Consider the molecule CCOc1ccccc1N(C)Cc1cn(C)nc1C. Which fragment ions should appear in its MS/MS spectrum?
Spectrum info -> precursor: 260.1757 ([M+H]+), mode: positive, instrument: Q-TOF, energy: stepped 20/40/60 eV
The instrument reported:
major (over 30%) | 109.076 [C6H9N2+]
moderate (5 to 30%) | 81.059; 82.064; 134.059 [C8H8NO+]; 260.180
minor (up to 5%) | 148.075 [C9H10NO+]
Ion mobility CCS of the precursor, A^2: 160.3
